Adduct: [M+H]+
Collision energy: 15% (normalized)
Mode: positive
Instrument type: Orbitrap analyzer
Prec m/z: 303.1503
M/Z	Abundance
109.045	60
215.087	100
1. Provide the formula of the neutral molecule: C17H19FN2O2
2. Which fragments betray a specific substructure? 109.045 = fluorobenzyl
3. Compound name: Safinamide
4. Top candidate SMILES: CC(NCc1ccc(OCc2cccc(F)c2)cc1)C(N)=O
